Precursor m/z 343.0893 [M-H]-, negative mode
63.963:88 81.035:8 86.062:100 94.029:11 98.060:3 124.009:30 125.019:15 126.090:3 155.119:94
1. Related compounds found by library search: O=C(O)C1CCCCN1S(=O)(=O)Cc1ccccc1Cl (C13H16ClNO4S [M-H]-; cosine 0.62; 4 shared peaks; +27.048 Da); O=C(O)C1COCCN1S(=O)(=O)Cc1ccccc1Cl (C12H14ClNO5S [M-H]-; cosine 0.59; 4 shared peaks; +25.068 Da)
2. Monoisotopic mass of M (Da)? 344.0961
3. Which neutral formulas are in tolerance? C15H21ClN2O3S (+1.3 ppm), C13H23ClFO5P (+2.9 ppm), C16H13F5N2O (+5.2 ppm), C13H20ClF3N2OS (+8.4 ppm), C17H9FN8 (+9.2 ppm); 95 CHNOPSFCl formulas within 10 ppm
4. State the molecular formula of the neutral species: C15H21ClN2O3S
5. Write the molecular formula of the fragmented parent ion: C15H20ClN2O3S-
6. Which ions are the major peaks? 155.119 C8H15N2O-, 94.029 C5H4NO-, 86.062 C4H8NO-, 81.035 C5H5O-, 63.963 O2S-
7. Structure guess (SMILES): CCNC(=O)C1CCCN(S(=O)(=O)Cc2ccccc2Cl)C1
8. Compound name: 1-[(2-chlorophenyl)methanesulfonyl]-N-ethylpiperidine-3-carboxamide
9. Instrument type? Bruker timsTOF Pro 2
10. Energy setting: 60 eV
11. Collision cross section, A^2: 172.7
